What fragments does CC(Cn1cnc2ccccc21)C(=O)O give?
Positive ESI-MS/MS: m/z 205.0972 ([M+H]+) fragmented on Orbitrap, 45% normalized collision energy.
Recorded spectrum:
# m/z,Relative,label
43.0178,7,C2H3O+
45.0335,10,C2H5O+
59.0490,8,C3H7O+
87.0439,3,C4H7O2+
92.0493,3,
119.0602,100,C7H7N2+
131.0602,7,C8H7N2+
132.0681,2,C8H8N2+
137.0343,4,
159.0915,6,C10H11N2+
205.0970,11,C11H13N2O2+
